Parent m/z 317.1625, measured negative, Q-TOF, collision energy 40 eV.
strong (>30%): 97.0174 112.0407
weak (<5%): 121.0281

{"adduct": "[M-H]-", "neutral_mass": "318.1692", "formula": "C16H22N4O3", "smiles": "COCc1cc(C(=O)Nc2cc(CC3CCCCC3)n[nH]2)no1"}
